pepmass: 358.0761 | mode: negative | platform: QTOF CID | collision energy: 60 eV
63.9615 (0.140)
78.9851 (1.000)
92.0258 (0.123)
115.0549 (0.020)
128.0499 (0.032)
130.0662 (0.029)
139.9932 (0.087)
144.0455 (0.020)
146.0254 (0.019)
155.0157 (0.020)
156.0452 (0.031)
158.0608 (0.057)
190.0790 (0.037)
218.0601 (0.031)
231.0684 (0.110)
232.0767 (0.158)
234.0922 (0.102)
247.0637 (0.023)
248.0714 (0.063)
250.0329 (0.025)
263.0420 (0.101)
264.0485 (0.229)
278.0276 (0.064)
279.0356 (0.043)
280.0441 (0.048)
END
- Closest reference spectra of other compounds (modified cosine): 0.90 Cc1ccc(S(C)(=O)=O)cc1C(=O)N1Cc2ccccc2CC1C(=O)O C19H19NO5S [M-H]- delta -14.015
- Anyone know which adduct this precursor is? [M-H]-
- Possible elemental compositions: C18H17NO5S (+1.8 ppm), C12H15F5N3O2P (+3.3 ppm), C10H16ClF2N5O5 (+7.2 ppm), C22H17NS2 (+8.7 ppm), C14H19ClN3O4P (+8.9 ppm); 108 CHNOPSFCl formulas within 10 ppm
- Predicted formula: C18H17NO5S
- Precursor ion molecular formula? C18H16NO5S-
- What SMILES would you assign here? CS(=O)(=O)c1cccc(C(=O)N2Cc3ccccc3CC2C(=O)O)c1
